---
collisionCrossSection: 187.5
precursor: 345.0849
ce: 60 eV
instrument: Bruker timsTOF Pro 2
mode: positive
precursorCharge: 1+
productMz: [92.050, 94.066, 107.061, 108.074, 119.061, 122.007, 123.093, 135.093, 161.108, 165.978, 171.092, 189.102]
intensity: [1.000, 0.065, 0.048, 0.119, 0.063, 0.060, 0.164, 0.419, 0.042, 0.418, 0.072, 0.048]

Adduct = [M+H]+
Neutral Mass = 344.0766
Precursor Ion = C16H17N4OS2+
Fragments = 165.978 C7H4NS2+; 135.093 C8H11N2+; 123.093 C7H11N2+; 119.061 C7H7N2+; 107.061 C6H7N2+; 94.066 C6H8N+; 92.050 C6H6N+
Formula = C16H16N4OS2
Rdbe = 11
Groups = amide, aniline nitrogen, pyridine, thiophene, thiazole
Smiles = c1sccc1-c1ncc(C(=O)NCc2cccnc2N(C)C)s1
